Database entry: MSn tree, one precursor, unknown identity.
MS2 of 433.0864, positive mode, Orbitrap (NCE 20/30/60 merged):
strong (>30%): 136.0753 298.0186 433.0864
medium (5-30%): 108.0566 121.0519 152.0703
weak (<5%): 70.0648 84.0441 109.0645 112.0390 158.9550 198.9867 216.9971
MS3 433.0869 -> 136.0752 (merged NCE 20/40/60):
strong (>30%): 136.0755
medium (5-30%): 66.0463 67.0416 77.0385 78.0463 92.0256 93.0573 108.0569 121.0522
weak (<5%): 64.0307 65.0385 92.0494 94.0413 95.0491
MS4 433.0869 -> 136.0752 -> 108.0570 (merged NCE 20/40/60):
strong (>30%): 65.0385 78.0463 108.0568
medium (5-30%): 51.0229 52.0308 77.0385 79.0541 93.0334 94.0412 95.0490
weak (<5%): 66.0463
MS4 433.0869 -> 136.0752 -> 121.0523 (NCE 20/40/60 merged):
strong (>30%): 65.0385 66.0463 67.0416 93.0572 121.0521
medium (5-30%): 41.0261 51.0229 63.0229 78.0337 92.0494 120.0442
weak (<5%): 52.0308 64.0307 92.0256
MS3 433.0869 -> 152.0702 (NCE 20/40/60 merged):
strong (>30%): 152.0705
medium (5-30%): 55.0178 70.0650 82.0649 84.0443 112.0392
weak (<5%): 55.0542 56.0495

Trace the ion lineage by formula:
C19H22BrN4O3+ -(C11H12BrN3O2)-> C8H10NO+ -(CH2N)-> C7H8O+
C19H22BrN4O3+ -(C11H12BrN3O2)-> C8H10NO+ -(CH3)-> C7H7NO+
C19H22BrN4O3+ -(C11H12BrN3O)-> C8H10NO2+
- Adduct: [M+H]+
- Determine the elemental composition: C19H21BrN4O3
- Please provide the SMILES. COc1ccc(N2CC(C(=O)N3CC(Cn4cc(Br)cn4)C3)CC2=O)cc1
